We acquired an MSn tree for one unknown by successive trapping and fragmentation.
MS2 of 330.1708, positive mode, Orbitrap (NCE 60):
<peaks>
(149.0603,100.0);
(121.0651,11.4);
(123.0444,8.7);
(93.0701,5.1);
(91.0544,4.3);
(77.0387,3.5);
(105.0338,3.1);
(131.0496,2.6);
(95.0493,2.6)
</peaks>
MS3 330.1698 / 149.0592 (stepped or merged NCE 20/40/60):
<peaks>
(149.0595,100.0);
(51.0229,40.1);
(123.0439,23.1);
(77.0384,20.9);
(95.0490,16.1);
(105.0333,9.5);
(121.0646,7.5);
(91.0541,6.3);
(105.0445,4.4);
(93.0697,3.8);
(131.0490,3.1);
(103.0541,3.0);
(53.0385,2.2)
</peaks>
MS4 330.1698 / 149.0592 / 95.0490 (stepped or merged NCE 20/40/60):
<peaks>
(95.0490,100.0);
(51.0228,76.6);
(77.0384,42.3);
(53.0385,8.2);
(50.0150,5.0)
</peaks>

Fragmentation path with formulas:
C19H24NO4+, minus C10H15NO2 gives C9H9O2+, minus C3H2O gives C6H7O+
Adduct: [M+H]+
Formula: C19H23NO4
Smiles: COc1ccc(CCNCc2ccc3c(c2)OCCO3)cc1OC
Name: N-(2,3-dihydro-1,4-benzodioxin-6-ylmethyl)-2-(3,4-dimethoxyphenyl)ethanamine
